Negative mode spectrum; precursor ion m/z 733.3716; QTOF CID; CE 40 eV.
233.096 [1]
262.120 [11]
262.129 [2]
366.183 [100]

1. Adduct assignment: [2M-H]-
2. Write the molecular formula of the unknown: C21H25N3O3
3. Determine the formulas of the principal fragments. 366.183 C21H24N3O3-; 262.120 C13H16N3O3-
4. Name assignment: 5-oxo-N-(6-oxo-1-propyl-1,6-dihydropyridin-3-yl)-1-(2-phenylethyl)pyrrolidine-3-carboxamide
5. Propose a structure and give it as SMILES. c1ccccc1CCN1CC(C(=O)Nc2ccc(=O)n(CCC)c2)CC1=O
